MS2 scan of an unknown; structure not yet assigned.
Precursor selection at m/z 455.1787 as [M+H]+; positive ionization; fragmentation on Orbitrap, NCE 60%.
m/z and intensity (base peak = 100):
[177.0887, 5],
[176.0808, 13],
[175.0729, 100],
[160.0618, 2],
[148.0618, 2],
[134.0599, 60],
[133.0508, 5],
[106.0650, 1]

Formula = C20H22N8O5
Smiles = CN(Cc1cnc2nc(N)nc(N)c2n1)c1ccc(C(=O)NC(CCC(=O)O)C(=O)O)cc1
Name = methotrexate
